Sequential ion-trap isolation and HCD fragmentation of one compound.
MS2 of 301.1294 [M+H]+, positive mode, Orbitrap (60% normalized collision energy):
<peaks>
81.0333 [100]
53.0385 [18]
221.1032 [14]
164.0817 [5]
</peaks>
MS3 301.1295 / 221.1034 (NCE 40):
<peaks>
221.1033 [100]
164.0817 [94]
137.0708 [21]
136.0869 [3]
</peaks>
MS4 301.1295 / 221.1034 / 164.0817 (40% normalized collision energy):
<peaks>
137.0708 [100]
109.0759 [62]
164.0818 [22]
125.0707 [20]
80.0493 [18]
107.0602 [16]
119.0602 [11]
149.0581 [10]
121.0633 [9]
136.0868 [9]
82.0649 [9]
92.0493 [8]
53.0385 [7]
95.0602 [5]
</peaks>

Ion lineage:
C15H17N4O3+, minus C5H4O gives C10H13N4O2+, minus C2H3NO gives C8H10N3O+
{"formula": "C15H16N4O3", "smiles": "Cc1cnc2c(c1NCc1ccco1)c(=O)n(C)c(=O)n2C"}
